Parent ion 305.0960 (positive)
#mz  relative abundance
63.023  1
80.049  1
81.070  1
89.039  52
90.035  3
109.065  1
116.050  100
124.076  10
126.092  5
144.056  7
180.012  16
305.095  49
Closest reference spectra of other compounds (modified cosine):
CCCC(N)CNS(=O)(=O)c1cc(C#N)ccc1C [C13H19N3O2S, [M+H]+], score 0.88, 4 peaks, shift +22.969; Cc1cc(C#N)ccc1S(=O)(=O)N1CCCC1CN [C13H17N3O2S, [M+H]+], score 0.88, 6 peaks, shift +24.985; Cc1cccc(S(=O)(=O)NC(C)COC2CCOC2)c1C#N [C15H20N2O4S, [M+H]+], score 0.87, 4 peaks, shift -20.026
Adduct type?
[M+H-H2O]+
Which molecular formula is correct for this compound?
C15H18N2O4S
What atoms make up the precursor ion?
C15H17N2O3S+
Structure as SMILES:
N#Cc1ccc(C)c(S(=O)(=O)N2CCCC2CCC(=O)O)c1
What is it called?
3-[1-(5-cyano-2-methylbenzenesulfonyl)pyrrolidin-2-yl]propanoic acid
Instrument:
Bruker timsTOF Pro 2
Collision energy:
20/40/60 eV combined
CCS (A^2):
170.5
